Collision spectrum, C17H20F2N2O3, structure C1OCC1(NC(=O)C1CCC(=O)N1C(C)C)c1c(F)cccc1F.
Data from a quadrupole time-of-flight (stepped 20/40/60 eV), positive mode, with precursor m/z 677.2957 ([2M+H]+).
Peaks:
{339.1520,100 214.0679,36 169.0465,3 141.0514,3 126.0919,15 84.0447,6}
CCS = 251.7
